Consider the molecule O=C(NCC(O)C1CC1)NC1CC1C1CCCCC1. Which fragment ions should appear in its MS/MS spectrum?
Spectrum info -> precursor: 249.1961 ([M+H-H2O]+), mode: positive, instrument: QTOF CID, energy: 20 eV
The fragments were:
67.0549=0.07;
81.0703=0.14;
84.0811=0.65;
123.1171=0.15;
127.0866=0.03;
139.0869=0.04;
140.1438=0.44;
249.1968=1.00
